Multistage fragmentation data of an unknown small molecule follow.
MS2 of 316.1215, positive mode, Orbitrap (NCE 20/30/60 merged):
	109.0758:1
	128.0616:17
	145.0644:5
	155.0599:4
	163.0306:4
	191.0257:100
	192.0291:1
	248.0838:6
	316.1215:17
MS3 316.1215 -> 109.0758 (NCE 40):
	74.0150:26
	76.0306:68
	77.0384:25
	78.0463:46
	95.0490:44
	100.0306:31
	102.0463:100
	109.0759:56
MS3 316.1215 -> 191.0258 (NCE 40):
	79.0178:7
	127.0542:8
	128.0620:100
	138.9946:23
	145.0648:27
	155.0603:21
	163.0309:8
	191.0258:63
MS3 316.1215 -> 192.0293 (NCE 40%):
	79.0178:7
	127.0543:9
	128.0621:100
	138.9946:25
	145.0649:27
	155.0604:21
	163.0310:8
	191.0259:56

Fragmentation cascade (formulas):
C17H19ClN3O+ -(C11H10ClNO)-> C6H9N2+
C17H19ClN3O+ -(C6H11N3)-> C11H8ClO+
ADDUCT: [M+H]+
FORMULA: C17H18ClN3O
CLASS: Benzenoids > Benzene and substituted derivatives > Halobenzenes
SMILES: c1c(Cl)cccc1-c1ccc(CNCCCn2ccnc2)o1
NAME: N-{[5-(3-chlorophenyl)-2-furyl]methyl}-N-[3-(1H-imidazol-1-yl)propyl]amine
